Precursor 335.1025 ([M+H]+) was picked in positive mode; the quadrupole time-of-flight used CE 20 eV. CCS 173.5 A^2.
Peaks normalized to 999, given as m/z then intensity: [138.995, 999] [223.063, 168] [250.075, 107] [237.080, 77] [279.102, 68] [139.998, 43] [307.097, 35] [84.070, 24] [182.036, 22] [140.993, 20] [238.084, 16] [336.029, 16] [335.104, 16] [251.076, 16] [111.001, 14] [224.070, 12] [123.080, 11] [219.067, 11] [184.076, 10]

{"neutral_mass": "334.0945", "formula": "C14H15ClN6O2", "rdbe": "10", "smiles": "O=C(Cn1cnnn1)N1CCN(C(=O)c2cccc(Cl)c2)CC1"}
